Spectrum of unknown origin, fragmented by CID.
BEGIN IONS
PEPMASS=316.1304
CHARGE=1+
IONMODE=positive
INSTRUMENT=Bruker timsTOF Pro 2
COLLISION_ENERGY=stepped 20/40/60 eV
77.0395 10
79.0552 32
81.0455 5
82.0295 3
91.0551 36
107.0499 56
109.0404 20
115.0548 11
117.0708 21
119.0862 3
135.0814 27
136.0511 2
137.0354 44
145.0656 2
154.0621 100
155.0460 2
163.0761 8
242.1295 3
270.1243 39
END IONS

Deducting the [M+H]+ adduct from the precursor gives 316.1304 - 1.0073 = 315.1231 Da.
With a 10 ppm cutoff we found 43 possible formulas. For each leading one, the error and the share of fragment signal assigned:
C13H18FN3O5 +0.2 ppm, 100%
C16H17N3O4 +3.9 ppm, 100%
C11H18ClN7O2 +6.6 ppm, 100%
Rather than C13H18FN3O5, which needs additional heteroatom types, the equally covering C16H17N3O4 is selected (+3.9 ppm, RDBE 10).
Explained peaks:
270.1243 C15H16N3O2+, loss of formic acid (or H2O + CO) (CH2O2)
154.0621 C6H8N3O2+, loss of C10H10O2
137.0354 C6H5N2O2+, loss of C10H13NO2
135.0814 C9H11O+, loss of C7H7N3O3
117.0708 C9H9+, loss of C7H9N3O4
109.0404 C5H5N2O+, loss of C11H13NO3
107.0499 C7H7O+, loss of C9H11N3O3
91.0551 C7H7+, loss of C9H11N3O4
79.0552 C6H7+, loss of C10H11N3O4
Output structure CCC(NC(=O)c1ccc(OC)nn1)(C(=O)O)c1ccccc1, formula C16H17N3O4.
